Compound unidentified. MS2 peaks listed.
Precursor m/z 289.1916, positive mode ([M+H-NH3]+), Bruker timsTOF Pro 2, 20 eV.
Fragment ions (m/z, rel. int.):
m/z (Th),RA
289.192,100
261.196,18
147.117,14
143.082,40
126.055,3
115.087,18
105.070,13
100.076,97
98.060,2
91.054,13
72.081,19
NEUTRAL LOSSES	CO (carbon monoxide) to 261.196
FORMULA	C17H27N3O2
RDBE	6
GROUPS	amide, urea, benzene ring
SMILES	CC(NC(=O)NCC(C)(C)C(N)=O)C(C)(C)c1ccccc1
NAME	2,2-dimethyl-3-{[(3-methyl-3-phenylbutan-2-yl)carbamoyl]amino}propanamide
